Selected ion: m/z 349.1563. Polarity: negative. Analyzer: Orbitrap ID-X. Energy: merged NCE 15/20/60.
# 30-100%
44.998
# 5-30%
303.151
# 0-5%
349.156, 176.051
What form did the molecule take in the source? [M+HCOO]-
What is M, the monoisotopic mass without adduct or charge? 304.1587
Provide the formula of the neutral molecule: C17H21FN2O2
Peak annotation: 303.151 C17H20FN2O2-
SMILES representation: C12CCC(C(CO)C1)N2C(=O)NC1CC1c1cccc(F)c1
